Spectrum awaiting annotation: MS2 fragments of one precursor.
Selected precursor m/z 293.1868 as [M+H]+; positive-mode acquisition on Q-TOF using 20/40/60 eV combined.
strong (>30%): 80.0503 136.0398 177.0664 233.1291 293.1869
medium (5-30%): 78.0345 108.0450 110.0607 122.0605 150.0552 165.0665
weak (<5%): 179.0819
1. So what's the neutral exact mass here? 292.1787
2. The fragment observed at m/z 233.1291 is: C13H17N2O2+
3. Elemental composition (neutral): C16H24N2O3
4. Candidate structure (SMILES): CCCOC1CCCN(C(=O)c2ccn(C)c(=O)c2)CC1
5. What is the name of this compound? 1-methyl-4-(4-propoxyazepane-1-carbonyl)-1,2-dihydropyridin-2-one
